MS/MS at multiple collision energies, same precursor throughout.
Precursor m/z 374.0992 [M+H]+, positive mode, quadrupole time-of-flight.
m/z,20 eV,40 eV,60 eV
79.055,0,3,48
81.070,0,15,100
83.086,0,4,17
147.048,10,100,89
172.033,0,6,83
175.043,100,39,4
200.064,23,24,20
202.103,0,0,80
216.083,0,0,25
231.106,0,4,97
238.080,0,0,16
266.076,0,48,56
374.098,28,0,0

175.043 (C7H11O3S+) dominates at low energy and 81.070 (C6H9+) at high energy.
From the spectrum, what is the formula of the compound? C17H21ClFNO3S. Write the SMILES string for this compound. Cc1c(F)cc(Cl)c2c1CCCN2C(=O)CC1CCCS(=O)(=O)C1.
